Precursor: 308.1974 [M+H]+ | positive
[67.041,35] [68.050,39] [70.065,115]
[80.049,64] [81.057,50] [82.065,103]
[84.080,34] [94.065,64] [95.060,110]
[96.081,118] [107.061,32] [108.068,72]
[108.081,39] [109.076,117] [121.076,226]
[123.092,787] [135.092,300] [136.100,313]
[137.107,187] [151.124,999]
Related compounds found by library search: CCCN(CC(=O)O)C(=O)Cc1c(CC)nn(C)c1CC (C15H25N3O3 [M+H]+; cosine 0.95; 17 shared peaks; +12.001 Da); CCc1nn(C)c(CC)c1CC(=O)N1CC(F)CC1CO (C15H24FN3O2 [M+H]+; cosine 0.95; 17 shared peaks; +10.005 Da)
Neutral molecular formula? C16H25N3O3
Can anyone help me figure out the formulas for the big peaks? 151.124 C9H15N2+; 137.107 C8H13N2+; 136.100 C8H12N2+; 135.092 C8H11N2+; 123.092 C7H11N2+; 121.076 C7H9N2+; 109.076 C6H9N2+; 96.081 C6H10N+
Hallmark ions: 70.065 = pyrrolinium (proline/pyrrolidine immonium)
Functional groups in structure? carboxylic acid, amide, pyrrolidine, pyrazole
Predicted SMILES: CCc1nn(C)c(CC)c1CC(=O)N1CC(C)C(C(=O)O)C1
MS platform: Bruker timsTOF Pro 2
CE: 60 eV
CCS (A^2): 177.2
